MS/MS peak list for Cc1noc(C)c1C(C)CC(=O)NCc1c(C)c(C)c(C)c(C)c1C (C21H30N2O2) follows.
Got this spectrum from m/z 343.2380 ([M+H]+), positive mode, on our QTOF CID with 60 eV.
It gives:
{161.133, 100.0}[C12H17+] {146.109, 17.3}[C11H14+] {133.102, 27.1}[C10H13+] {131.086, 43.5}[C10H11+] {124.076, 6.9}[C7H10NO+] {121.102, 9.4} {119.086, 29.4} {117.070, 7.5} {105.070, 25.7} {91.055, 18.6}[C7H7+] {82.065, 14.5}[C5H8N+] {79.054, 6.0}
